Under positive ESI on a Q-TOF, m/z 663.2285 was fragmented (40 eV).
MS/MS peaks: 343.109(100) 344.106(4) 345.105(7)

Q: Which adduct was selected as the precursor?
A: [2M+Na]+
Q: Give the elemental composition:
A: C16H20N2O3S
Q: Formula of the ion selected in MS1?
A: C32H40N4NaO6S2+
Q: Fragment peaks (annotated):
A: 343.109 C16H20N2NaO3S+
